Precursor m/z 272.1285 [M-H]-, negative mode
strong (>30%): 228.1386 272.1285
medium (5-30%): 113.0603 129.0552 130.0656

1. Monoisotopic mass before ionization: 273.1365
2. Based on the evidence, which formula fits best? C16H19NO3
3. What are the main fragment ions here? 228.1386 C15H18NO-; 130.0656 C9H8N-
4. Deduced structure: c12c(cccc1C(=O)O)CN(C(=O)C1(CC)CC1)CC2
5. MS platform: Orbitrap ID-X
6. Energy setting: NCE 20%
